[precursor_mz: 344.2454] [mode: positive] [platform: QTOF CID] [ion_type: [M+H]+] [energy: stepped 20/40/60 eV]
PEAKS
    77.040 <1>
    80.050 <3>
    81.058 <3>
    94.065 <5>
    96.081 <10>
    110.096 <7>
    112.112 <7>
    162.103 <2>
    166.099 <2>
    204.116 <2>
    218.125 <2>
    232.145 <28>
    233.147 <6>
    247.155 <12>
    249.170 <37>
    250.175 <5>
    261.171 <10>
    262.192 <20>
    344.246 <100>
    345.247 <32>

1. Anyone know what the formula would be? C19H29N5O
2. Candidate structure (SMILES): c1cc(N2CCOCC2)nc(C2CCN(CC34CNCC3C4)CC2)n1
